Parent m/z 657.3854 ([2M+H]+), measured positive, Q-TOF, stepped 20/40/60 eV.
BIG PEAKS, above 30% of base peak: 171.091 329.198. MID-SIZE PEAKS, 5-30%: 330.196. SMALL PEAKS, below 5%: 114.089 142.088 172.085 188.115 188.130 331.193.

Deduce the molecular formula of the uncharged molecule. C18H24N4O2
Identify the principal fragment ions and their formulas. 329.198 C18H25N4O2+, 171.091 C11H11N2+
What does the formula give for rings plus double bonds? 9
Identify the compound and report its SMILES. CC(=O)NC(C(=O)NC(C)c1ccc(-n2ccnc2)cc1)C(C)C
